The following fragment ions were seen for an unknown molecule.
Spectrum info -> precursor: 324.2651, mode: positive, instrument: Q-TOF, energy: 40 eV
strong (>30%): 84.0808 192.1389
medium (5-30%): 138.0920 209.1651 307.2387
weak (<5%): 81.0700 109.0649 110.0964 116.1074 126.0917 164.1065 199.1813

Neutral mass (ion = [M+H]+): 324.2651 - 1.0073 = 323.2578 Da.
Against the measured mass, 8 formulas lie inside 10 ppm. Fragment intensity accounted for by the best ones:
C18H33N3O2 +1.7 ppm, 99%
C13H34ClN7 +4.3 ppm, 58%
C11H30FN9O +6.5 ppm, 89%
Since C18H33N3O2 explains more fragment intensity than any rival, it was chosen (+1.7 ppm, RDBE 4).
Explained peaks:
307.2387 C18H31N2O2+, loss of ammonia (H3N)
209.1651 C12H21N2O+, loss of C6H13NO
192.1389 C12H18NO+, loss of C6H16N2O
138.0920 C8H12NO+, loss of C10H22N2O
126.0917 C7H12NO+, loss of C11H22N2O
109.0649 C7H9O+, loss of C11H25N3O
84.0808 C5H10N+, loss of C13H24N2O2
81.0700 C6H9+, loss of C12H25N3O2
For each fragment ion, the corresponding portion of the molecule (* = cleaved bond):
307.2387 *C1CCCC(C(=O)N2CCCC2CN2CC(C)OC(C)C2)C1
209.1651 *CC1CCCN1C(=O)C1CCCC(N)C1
192.1389 *CC1CCCN1C(=O)C1CCCC(*)C1
126.0917 *C(=O)C1CCCC(N)C1
So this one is 3-{2-[(2,6-dimethylmorpholin-4-yl)methyl]pyrrolidine-1-carbonyl}cyclohexan-1-amine, C18H33N3O2, with SMILES CC1CN(CC2CCCN2C(=O)C2CCCC(N)C2)CC(C)O1.
